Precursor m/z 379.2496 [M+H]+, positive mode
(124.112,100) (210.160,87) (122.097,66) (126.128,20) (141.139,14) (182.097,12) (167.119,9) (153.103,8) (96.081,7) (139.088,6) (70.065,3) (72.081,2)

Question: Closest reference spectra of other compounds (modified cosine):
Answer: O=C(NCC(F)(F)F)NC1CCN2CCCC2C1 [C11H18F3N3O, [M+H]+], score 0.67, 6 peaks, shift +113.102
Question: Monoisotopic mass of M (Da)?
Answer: 378.2420
Question: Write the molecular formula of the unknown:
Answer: C23H30N4O
Question: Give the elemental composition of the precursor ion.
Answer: C23H31N4O+
Question: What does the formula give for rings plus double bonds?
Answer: 11
Question: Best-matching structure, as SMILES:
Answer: O=C(CN1CC=C(c2c[nH]c3ccccc23)CC1)NC1CCN(C2CC2)CC1
Question: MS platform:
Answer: Bruker timsTOF Pro 2
Question: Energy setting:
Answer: 40 eV
Question: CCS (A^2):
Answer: 206.1
